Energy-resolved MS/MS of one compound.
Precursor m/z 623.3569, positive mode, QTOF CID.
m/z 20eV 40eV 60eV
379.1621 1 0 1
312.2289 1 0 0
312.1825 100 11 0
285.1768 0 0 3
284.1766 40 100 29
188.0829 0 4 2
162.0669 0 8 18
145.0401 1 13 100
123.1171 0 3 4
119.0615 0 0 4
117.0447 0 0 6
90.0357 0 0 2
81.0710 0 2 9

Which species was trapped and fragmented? [2M+H]+. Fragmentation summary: 312.1825 C17H22N5O+. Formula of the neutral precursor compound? C17H21N5O. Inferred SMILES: CC1CC2CCCCC2N1C(=O)c1cccc(-n2cnnn2)c1. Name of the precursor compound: 2-methyl-1-[3-(1H-1,2,3,4-tetrazol-1-yl)benzoyl]-octahydro-1H-indole.
